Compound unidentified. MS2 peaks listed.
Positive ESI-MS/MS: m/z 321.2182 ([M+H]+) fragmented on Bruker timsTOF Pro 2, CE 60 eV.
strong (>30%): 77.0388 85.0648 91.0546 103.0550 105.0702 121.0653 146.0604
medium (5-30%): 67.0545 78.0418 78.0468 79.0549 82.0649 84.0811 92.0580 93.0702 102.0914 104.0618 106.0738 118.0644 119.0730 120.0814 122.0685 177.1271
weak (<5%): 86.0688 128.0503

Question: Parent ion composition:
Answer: C18H29N2O3+
Question: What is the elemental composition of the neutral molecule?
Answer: C18H28N2O3
Question: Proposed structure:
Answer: CC(C)(C)OCc1cccc(CNC(=O)NCC2CCCO2)c1
